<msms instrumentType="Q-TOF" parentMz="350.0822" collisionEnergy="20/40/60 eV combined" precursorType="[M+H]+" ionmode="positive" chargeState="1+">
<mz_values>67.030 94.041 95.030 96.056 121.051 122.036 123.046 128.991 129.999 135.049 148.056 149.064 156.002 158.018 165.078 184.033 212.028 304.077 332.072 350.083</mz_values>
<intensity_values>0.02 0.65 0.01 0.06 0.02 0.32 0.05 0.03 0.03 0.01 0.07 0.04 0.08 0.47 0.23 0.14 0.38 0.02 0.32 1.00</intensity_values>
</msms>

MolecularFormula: C15H13ClFN5O2
Report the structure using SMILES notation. Nc1nccnc1C(=O)NC1CCN(c2ccc(Cl)c(F)c2)C1=O
